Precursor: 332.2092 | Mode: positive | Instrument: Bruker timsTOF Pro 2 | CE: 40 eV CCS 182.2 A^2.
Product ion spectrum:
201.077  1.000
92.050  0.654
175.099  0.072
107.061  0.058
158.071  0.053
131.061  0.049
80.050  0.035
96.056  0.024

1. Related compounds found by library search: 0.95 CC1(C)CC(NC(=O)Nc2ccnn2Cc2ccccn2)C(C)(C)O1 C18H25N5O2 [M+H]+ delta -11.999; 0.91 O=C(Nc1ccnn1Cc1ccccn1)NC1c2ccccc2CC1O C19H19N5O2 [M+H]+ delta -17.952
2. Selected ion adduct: [M+H]+
3. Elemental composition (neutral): C17H25N5O2
4. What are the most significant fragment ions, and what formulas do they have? 201.077 C10H9N4O+; 175.099 C9H11N4+; 158.071 C9H8N3+; 92.050 C6H6N+; 80.050 C5H6N+
5. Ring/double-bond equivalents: 8
6. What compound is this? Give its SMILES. CCC(C)C(C)(O)CNC(=O)Nc1ccnn1Cc1ccccn1
